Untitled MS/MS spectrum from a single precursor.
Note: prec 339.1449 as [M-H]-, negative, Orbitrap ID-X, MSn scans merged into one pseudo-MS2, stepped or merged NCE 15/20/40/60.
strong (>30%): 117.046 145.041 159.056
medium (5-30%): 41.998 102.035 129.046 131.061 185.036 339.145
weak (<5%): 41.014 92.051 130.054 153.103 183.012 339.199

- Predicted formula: C18H20N4O3
- Structural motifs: amide; benzene ring; pyrrolidine
- Can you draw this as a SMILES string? C1CC1NC(=O)C1CCCN1C(=O)Cn1c(=O)cnc2ccccc21
